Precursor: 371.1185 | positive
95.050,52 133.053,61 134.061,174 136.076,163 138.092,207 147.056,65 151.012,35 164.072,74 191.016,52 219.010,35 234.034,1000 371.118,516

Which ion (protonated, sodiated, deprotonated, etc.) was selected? [M+H]+. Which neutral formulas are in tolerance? C18H18N4O3S (+3.4 ppm), C8H22ClF2N6O4P (+4.2 ppm), C16H23ClF3O2P (+9.7 ppm), C10H23ClF3N4O3P (-9.8 ppm); 123 CHNOPSFCl formulas within 10 ppm. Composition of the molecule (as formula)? C18H18N4O3S. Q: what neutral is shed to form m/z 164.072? C9H9N3OS. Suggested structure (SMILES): COc1ccc(-c2nnc(NC(=O)N3CCCc4occc4C3)s2)cc1. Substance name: N-[5-(4-methoxyphenyl)-1,3,4-thiadiazol-2-yl]-4H,5H,6H,7H,8H-furo[3,2-c]azepine-5-carboxamide. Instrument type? Bruker timsTOF Pro 2. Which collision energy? 20/40/60 eV combined. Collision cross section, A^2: 188.8.
